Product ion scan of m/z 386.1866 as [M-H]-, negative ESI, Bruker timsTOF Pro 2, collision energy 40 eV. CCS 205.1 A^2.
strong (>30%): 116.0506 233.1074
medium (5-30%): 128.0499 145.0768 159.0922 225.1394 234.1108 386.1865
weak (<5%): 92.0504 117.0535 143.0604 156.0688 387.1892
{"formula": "C24H25N3O2", "smiles": "Cc1ccc(-c2nn(-c3ccccc3)cc2CNC2CC3(C2)CC3C(=O)O)cc1"}
